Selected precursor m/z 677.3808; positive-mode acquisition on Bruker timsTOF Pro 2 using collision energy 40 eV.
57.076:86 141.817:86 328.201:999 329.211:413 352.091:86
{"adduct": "[2M+Na]+", "formula": "C19H25N3O2", "rdbe": "9"}
